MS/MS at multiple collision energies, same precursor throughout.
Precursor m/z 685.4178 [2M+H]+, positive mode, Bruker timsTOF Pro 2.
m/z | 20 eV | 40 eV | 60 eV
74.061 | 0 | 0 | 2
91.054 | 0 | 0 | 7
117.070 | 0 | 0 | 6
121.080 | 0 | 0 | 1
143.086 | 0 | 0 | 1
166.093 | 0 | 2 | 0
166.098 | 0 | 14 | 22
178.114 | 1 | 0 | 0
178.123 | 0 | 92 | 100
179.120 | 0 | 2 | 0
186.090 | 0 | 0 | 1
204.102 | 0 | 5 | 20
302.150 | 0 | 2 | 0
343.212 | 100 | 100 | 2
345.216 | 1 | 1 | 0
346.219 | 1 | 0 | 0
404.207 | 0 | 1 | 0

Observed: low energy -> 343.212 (C19H27N4O2+) base peak; high energy -> 178.123 (C11H16NO+) base peak.
1. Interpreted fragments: 343.212 C19H27N4O2+; 204.102 C12H14NO2+; 178.123 C11H16NO+; 166.098 C8H12N3O+
2. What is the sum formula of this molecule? C19H26N4O2
3. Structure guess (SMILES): Cc1[nH]ncc1CCCNC(=O)N1CCOC(Cc2ccccc2)C1
4. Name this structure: 2-benzyl-N-[3-(5-methyl-1H-pyrazol-4-yl)propyl]morpholine-4-carboxamide
